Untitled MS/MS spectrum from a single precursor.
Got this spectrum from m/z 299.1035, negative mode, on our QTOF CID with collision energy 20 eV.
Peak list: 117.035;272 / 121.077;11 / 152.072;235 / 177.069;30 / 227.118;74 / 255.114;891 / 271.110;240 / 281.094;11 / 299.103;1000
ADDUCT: [M-H]-
NEUTRAL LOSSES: CO (carbon monoxide) to 271.110; CO2 (carbon dioxide) to 255.114
FORMULA: C16H16N2O4
SMILES: O=C(O)C1CCCCN1C(=O)c1coc(-c2ccccc2)n1
NAME: 1-(2-phenyl-1,3-oxazole-4-carbonyl)piperidine-2-carboxylic acid
